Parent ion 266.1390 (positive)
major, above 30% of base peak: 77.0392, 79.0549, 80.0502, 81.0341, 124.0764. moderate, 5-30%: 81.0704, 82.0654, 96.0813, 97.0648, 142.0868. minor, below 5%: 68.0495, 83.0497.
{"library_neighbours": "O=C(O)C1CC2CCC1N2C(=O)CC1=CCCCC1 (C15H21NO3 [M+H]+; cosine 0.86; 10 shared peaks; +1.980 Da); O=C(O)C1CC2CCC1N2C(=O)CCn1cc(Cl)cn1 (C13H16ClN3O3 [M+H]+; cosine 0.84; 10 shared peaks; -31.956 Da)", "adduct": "[M+H]+", "neutral_mass": "265.1314", "formula": "C14H19NO4", "precursor_ion": "C14H20NO4+", "fragments": "80.0502 C5H6N+; 79.0549 C6H7+; 77.0392 C6H5+", "groups": "carboxylic acid, amide, pyrrolidine", "smiles": "O=C(O)C1CC2CCC1N2C(=O)C1CC2CCC1O2", "instrument": "Bruker timsTOF Pro 2", "collision_energy": "60 eV", "ccs": "156.1"}
